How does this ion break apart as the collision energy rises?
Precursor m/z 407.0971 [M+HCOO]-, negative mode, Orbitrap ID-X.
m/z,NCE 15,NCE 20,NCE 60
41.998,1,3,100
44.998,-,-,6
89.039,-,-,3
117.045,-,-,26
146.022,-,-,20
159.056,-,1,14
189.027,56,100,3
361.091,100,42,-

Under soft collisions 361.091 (C17H12F3N4O2-) leads; under hard collisions 41.998 (CNO-) leads.
1. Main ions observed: 361.091 C17H12F3N4O2-, 159.056 C9H7N2O-, 146.022 C6H3F3N-, 117.045 C7H5N2-, 41.998 CNO-
2. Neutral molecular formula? C17H13F3N4O2
3. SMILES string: O=C(NCCc1nnc(-c2ccccc2)o1)c1ccnc(C(F)(F)F)c1
